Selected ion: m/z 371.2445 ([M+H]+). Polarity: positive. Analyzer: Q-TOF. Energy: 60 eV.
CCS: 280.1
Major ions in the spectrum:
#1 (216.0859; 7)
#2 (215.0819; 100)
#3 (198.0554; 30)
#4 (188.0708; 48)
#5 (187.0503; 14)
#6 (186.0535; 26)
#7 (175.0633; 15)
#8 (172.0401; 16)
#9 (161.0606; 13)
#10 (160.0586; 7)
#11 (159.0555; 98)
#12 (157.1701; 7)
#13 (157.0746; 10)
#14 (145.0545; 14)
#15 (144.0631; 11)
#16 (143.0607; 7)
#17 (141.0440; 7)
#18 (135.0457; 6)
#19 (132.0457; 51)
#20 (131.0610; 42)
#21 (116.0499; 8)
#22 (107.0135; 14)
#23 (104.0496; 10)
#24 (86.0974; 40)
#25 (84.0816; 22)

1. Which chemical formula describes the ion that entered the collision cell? C21H31N4O2+
2. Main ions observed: 215.0819 C12H11N2O2+; 198.0554 C12H8NO2+; 159.0555 C9H7N2O+; 131.0610 C8H7N2+; 86.0974 C5H12N+
3. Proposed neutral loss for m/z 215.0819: C9H20N2
4. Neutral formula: C21H30N4O2
5. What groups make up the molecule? tertiary amine; benzene ring; pyrrolidine; pyrazole
6. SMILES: c1(-c2n[nH]cc2CN2CCC(CN(CC)CC)C2)ccc2c(c1)OCCO2
